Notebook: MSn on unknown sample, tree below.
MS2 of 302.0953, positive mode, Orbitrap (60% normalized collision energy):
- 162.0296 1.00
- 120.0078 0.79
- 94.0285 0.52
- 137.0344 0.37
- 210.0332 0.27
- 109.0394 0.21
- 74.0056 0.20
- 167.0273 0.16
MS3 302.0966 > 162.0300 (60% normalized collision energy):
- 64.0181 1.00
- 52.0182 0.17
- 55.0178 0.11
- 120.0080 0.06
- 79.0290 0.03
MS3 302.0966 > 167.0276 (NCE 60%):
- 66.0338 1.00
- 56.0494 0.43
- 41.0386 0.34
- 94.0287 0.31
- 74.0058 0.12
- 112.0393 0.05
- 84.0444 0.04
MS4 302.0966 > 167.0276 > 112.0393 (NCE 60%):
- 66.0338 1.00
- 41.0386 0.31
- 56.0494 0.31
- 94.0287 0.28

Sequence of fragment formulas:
C15H16N3O2S+ -(C8H12S)-> C7H4N3O2+
C15H16N3O2S+ -(C8H9NO)-> C7H7N2OS+
1. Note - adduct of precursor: [M+H]+
2. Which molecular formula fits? C15H15N3O2S
3. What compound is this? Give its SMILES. CSc1nc(=O)c2c([nH]1)NC(=O)CC2c1ccc(C)cc1
4. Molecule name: 5-(4-methylphenyl)-2-(methylsulfanyl)-3H,4H,5H,6H,7H,8H-pyrido[2,3-d]pyrimidine-4,7-dione
